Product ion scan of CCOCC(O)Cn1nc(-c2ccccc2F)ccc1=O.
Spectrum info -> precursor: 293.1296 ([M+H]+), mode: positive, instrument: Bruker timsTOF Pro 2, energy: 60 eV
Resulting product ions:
picco 95.0298: 35 C6H4F+ | picco 101.0389: 27 | picco 112.0564: 24 | picco 121.0326: 33 | picco 124.0562: 22 | picco 127.0543: 23 | picco 128.0504: 33 | picco 133.0455: 59 | picco 146.0481: 100 | picco 148.0560: 69 | picco 175.0669: 22 C10H8FN2+ | picco 191.0624: 27 C10H8FN2O+
Ion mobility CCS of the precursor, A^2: 165.1
